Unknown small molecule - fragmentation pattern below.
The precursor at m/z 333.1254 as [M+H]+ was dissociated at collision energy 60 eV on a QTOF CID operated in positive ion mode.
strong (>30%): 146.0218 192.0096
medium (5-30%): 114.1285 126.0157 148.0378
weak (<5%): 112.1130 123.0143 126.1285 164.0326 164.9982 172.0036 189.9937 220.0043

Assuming [M+H]+, what neutral mass results? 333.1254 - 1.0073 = 332.1181 Da.
Mass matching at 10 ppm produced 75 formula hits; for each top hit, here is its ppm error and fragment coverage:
C10H17FN8O2S +0.6 ppm, 100%
C11H21N6O2PS -0.9 ppm, 100%
C15H19F3N2OS +3.3 ppm, 100%
C13H16N8OS +4.1 ppm, 100%
Fragments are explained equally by C15H19F3N2OS and C13H16N8OS; identified formula C15H19F3N2OS (+3.3 ppm, RDBE 6).
Consistent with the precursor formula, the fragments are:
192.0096 C7H5F3NS+, loss of C8H15NO
148.0378 C6H5F3N+, loss of C9H15NOS
146.0218 C6H3F3N+, loss of C9H17NOS
114.1285 C7H16N+, loss of C8H4F3NOS
Bond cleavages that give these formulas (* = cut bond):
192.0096 *CSc1ccc(C(F)(F)F)cn1
148.0378 *c1ccc(C(F)(F)F)cn1
146.0218 *c1ccc(C(F)(F)F)cn1
114.1285 *N1CC(C)CC(C)C1
The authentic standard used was 1-(3,5-dimethylpiperidin-1-yl)-2-{[5-(trifluoromethyl)pyridin-2-yl]sulfanyl}ethan-1-one, C15H19F3N2OS, SMILES CC1CC(C)CN(C(=O)CSc2ccc(C(F)(F)F)cn2)C1.
